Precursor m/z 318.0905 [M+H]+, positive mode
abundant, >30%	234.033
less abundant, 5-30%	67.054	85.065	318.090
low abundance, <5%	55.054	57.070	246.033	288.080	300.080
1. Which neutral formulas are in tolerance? C15H15N3O3S (-0.6 ppm), C13H17FNO5P (+1.2 ppm), C12H19ClF3NOS (+1.3 ppm), C10H10F3N7O2 (-5.0 ppm); 31 CHNOPSFCl formulas within 5 ppm
2. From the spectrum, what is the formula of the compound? C15H15N3O3S
3. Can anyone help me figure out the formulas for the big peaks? 300.080 C15H14N3O2S+, 234.033 C10H8N3O2S+, 85.065 C5H9O+, 67.054 C5H7+
4. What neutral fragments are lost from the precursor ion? H2O (water) to 300.080
5. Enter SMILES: Cn1c(=O)n(CC2CCCO2)c(=O)c2c3cccnc3sc21
6. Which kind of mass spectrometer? Orbitrap ID-X
7. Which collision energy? 30% (normalized)
